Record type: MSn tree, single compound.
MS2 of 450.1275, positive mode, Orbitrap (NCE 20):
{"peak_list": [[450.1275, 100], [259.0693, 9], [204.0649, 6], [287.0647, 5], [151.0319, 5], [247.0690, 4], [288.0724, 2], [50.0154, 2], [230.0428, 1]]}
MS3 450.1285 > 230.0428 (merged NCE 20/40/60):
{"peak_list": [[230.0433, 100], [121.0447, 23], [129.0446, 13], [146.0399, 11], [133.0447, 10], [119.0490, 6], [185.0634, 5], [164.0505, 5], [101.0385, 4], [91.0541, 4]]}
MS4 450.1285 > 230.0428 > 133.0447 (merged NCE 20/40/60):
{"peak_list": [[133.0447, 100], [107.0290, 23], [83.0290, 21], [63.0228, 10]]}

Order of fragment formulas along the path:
C24H21FN3O3S+ -(C11H12N2O3)-> C13H9FNS+ -(C4H3NS)-> C9H6F+
Q: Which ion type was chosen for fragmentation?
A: [M+H]+
Q: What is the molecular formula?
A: C24H20FN3O3S
Q: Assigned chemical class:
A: Isoquinolones and derivatives
Q: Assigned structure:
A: O=C1NCCc2c(OCC(=O)N3N=C(c4cccs4)CC3c3ccc(F)cc3)cccc21
